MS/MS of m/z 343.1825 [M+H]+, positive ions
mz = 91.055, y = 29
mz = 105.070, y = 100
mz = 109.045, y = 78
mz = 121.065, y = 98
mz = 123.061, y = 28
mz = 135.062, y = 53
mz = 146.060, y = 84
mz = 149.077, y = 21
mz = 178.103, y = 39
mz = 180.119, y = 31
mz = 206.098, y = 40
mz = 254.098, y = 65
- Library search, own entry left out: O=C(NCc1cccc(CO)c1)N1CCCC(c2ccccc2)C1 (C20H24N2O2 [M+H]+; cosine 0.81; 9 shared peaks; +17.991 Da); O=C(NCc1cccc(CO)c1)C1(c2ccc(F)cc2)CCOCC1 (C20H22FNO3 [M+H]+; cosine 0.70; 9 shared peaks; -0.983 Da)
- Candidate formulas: C11H25F2N6O2P (+2.2 ppm), C20H23FN2O2 (+2.5 ppm), C10H24F2N8OS (-2.8 ppm), C19H28ClFO2 (-2.8 ppm), C15H23F5N2O (+6.3 ppm); 45 CHNOPSFCl formulas within 10 ppm
- Which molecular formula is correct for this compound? C20H23FN2O2
- Main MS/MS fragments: 146.060 C9H8NO+; 121.065 C8H9O+; 105.070 C8H9+
- Is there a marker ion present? 109.045 = fluorobenzyl
- Can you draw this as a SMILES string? O=C(NCc1cccc(CO)c1)N1CCCC1Cc1ccc(F)cc1
- Instrument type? Bruker timsTOF Pro 2
- Which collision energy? 40 eV
- Collision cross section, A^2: 256.2
